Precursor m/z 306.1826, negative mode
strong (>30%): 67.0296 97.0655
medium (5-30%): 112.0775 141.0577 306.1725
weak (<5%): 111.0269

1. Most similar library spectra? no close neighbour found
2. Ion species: [M-H]-
3. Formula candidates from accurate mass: C16H25N3O3 (+0.9 ppm), C15H30ClNO3 (-5.0 ppm), C14H24F3N3O (+8.9 ppm); 14 CHNOPSFCl formulas within 10 ppm
4. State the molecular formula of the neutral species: C16H25N3O3
5. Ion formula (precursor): C16H24N3O3-
6. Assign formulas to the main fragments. 112.0775 C6H10NO-, 97.0655 C6H9O-, 67.0296 C3H3N2-
7. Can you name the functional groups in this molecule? carboxylic acid; amide; piperidine; imidazole
8. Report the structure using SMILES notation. c1cncn1C1CN(C(=O)CC(C)(C)CC(=O)O)CCC1C
9. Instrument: Bruker timsTOF Pro 2
10. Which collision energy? 40 eV
11. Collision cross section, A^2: 193.2
